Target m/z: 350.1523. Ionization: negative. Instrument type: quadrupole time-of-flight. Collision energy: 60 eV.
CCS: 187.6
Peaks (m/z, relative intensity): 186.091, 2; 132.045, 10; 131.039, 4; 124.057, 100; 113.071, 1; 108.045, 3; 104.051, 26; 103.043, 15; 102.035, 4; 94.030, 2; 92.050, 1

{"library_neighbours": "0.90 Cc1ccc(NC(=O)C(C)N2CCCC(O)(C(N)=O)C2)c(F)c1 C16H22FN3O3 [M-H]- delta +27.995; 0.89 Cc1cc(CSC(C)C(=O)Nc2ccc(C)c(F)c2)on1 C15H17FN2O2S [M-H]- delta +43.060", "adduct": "[M-H]-", "formula": "C17H22FN3O4", "fragments": "132.045 C8H6NO-, 124.057 C7H7FN-, 103.043 C7H5N-", "smiles": "Cc1cc(F)c(NC(=O)C2CCN(C(=O)N(C)C)CC2)cc1C(=O)O"}
